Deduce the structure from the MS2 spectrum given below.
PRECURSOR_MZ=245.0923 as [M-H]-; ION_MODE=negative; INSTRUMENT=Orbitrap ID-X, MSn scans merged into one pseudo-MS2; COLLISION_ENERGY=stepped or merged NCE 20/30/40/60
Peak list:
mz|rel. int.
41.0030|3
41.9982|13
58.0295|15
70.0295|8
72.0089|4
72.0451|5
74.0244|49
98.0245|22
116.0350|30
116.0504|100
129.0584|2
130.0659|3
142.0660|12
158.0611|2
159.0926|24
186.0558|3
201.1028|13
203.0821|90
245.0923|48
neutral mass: 246.1004
precursor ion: C13H13N2O3-
fragments: 203.0821 C11H11N2O2-; 159.0926 C10H11N2-; 116.0504 C8H6N-; 116.0350 C4H6NO3-; 98.0245 C4H4NO2-; 74.0244 C2H4NO2-; 58.0295 C2H4NO-; 41.9982 CNO-
neutral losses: C2H2O (ketene) to 203.0821
diagnostic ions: 74.0244 = glycinate, 41.9982 = cyanate
formula: C13H14N2O3
rdbe: 8
class: Carboxylic acids and derivatives / Amino acids, peptides, and analogues
groups: carboxylic acid; amide; benzene ring; indole
name: N-Acetyl-L-tryptophan
smiles: CC(=O)NC(Cc1c[nH]c2ccccc12)C(=O)O
